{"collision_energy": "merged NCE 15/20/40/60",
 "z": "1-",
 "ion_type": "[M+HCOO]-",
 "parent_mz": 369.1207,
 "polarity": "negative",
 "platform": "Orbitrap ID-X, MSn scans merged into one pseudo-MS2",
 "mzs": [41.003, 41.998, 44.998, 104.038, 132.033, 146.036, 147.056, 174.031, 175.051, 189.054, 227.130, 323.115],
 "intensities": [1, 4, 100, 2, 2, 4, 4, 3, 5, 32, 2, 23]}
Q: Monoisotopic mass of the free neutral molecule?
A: 324.1222
Q: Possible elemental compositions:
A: C17H16N4O3 (+0.8 ppm), C10H16N10OS (-1.3 ppm), C11H17N8O2P (+4.0 ppm), C16H21ClN2O3 (-4.9 ppm); 26 CHNOPSFCl formulas within 5 ppm
Q: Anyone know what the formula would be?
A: C17H16N4O3
Q: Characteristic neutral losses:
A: CH2O2 (formic acid from the adduct) to 323.115
Q: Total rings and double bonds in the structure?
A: 12
Q: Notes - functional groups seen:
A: amide, benzene ring, furan, pyrazole
Q: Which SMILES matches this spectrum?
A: Cn1cc(C(=O)NCc2ccc(C(N)=O)cc2)c(-c2ccoc2)n1
Q: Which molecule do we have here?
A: N-[(4-carbamoylphenyl)methyl]-3-(furan-3-yl)-1-methyl-1H-pyrazole-4-carboxamide
